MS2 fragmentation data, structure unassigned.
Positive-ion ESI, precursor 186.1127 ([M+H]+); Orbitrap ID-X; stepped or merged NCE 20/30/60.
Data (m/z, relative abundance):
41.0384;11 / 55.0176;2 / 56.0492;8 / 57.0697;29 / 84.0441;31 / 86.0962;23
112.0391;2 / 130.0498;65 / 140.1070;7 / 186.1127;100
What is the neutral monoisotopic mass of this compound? 185.1052. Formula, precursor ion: C9H16NO3+. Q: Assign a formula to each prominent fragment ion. 140.1070 C8H14NO+; 130.0498 C5H8NO3+; 86.0962 C5H12N+; 84.0441 C4H6NO+; 57.0697 C4H9+; 56.0492 C3H6N+; 41.0384 C3H5+. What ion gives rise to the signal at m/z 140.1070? C8H14NO+. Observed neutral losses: CH2O2 (formic acid (or H2O + CO)) to 140.1070, C4H8 (butene) to 130.0498. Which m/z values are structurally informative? 57.0697 = butyl cation. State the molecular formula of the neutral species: C9H15NO3. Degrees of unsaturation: 3. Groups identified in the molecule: carboxylic acid; lactam. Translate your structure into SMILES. CC(C)CN1CC(C(=O)O)CC1=O.
